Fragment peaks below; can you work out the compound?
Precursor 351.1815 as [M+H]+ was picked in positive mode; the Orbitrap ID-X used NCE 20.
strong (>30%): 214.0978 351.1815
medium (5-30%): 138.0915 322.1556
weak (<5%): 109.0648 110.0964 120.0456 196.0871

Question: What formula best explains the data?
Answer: C20H22N4O2
Question: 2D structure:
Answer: O=C(Nc1cccnc1)c1ccc(NC(=O)C2CC23CCNCC3)cc1
